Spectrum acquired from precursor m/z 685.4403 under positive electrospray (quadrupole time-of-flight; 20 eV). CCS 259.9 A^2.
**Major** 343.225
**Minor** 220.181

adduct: [2M+H]+
formula: C18H26N6O
smiles: CN1CCN(Cc2ccc(CNC(=O)Nc3ccn(C)n3)cc2)CC1
name: 3-(1-methyl-1H-pyrazol-3-yl)-1-({4-[(4-methylpiperazin-1-yl)methyl]phenyl}methyl)urea
